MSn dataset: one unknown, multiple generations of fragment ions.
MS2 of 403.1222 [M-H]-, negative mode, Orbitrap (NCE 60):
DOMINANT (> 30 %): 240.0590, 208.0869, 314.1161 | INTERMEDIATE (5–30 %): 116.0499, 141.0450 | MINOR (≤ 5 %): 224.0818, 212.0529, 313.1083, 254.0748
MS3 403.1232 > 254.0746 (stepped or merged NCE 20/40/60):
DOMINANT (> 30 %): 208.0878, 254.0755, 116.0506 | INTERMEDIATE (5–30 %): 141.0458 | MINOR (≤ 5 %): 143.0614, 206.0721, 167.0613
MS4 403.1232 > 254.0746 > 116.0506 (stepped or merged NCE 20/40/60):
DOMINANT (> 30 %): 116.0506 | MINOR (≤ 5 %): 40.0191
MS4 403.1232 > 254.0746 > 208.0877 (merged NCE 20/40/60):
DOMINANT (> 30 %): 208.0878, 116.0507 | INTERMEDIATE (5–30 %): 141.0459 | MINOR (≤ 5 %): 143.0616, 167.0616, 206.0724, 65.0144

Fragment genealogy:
C22H19N4O2S- -(C8H7NO2)-> C14H12N3S- -(C6H6N2S)-> C8H6N-
C22H19N4O2S- -(C8H7NO2)-> C14H12N3S- -(CH2S)-> C13H10N3-
- What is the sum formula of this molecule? C22H20N4O2S
- Enter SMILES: COc1ccc(NC(=O)CSc2cc(C)nc3c(-c4ccccc4)cnn23)cc1
